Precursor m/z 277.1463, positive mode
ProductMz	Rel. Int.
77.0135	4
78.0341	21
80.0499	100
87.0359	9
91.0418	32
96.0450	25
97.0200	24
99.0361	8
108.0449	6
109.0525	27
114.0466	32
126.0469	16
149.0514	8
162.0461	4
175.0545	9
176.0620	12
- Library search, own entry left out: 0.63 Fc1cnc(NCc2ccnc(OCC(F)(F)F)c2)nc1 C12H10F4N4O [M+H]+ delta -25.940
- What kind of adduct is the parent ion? [M+H]+
- Possible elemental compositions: C14H17FN4O (+1.4 ppm), C13H24O4S (-1.8 ppm), C7H14F2N10 (+7.0 ppm); 16 CHNOPSFCl formulas within 10 ppm
- Best-fit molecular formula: C14H17FN4O
- Determine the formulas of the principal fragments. 126.0469 C5H5FN3+, 114.0466 C4H5FN3+, 108.0449 C6H6NO+, 99.0361 C4H4FN2+, 97.0200 C4H2FN2+, 96.0450 C5H6NO+, 80.0499 C5H6N+, 78.0341 C5H4N+
- Structure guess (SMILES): CCC(C)Oc1cc(CNc2ncc(F)cn2)ccn1
- State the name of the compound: N-{[2-(butan-2-yloxy)pyridin-4-yl]methyl}-5-fluoropyrimidin-2-amine
- Instrument: Bruker timsTOF Pro 2
- Which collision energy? 60 eV
- Collision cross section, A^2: 163.8
